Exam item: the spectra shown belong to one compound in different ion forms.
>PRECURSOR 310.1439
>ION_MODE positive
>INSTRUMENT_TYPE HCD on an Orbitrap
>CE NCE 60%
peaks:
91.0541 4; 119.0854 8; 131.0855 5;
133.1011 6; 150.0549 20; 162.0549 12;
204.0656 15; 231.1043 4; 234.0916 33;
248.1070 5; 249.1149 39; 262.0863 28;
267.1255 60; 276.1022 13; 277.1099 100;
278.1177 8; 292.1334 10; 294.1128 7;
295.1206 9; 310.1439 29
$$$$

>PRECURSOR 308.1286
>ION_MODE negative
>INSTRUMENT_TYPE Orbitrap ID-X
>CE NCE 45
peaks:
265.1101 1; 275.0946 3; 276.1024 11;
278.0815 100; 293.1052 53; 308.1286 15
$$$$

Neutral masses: 309.1366 from 310.1439 as [M+H]+, 309.1359 from 308.1286 as [M-H]-.
Question: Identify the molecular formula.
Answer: C19H19NO3
Question: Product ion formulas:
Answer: from the [M+H]+ precursor, 277.1099 C18H15NO2+, 267.1255 C17H17NO2+, 262.0863 C17H12NO2+, 249.1149 C17H15NO+, 234.0916 C16H12NO+
Question: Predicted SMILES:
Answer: COc1ccc2c(=O)c(-c3c(C)cc(C)cc3C)c(O)[nH]c2c1
